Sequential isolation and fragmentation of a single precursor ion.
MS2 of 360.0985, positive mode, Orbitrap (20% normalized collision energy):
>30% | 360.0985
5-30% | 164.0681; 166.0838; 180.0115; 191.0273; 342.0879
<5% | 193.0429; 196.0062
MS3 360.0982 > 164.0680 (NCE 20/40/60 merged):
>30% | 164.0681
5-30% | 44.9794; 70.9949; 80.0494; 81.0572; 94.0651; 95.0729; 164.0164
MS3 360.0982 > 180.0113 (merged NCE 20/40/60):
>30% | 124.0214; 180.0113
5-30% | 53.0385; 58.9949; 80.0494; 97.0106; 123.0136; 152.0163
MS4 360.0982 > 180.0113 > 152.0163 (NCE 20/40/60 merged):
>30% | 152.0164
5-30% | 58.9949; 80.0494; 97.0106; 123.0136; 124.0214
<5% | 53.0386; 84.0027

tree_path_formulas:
C15H17F3N3O2S+ -(C8H8N2O2S)-> C7H9F3N+
C15H17F3N3O2S+ -(C7H11F3N2)-> C8H6NO2S+ -(CO)-> C7H6NOS+
Question: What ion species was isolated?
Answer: [M+H]+
Question: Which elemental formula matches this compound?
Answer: C15H16F3N3O2S
Question: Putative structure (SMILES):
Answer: O=C(NCC1CCN(CC(F)(F)F)C1)c1csc(-c2ccoc2)n1
